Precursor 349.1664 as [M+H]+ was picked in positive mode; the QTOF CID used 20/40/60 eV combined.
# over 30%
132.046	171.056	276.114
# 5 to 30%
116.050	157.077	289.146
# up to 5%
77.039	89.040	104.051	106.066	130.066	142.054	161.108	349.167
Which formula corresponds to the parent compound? C20H20N4O2
Assigned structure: c1ccccc1-n1ccc(C(=O)Nc2ccccc2CN(C)C(C)=O)n1
